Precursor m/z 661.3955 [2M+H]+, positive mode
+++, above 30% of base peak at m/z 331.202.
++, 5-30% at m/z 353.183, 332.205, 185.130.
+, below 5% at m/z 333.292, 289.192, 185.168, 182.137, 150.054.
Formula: C19H26N2O3
Fragments: 331.202 C19H27N2O3+; 289.192 C17H25N2O2+; 185.130 C9H17N2O2+
Groups: amide; benzene ring; piperidine; morpholine
Smiles: CC(=O)N1CCOC2CCN(C(=O)Cc3cc(C)ccc3C)CC21
Instrument: Bruker timsTOF Pro 2
Collision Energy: 40 eV
Ccs: 254.1
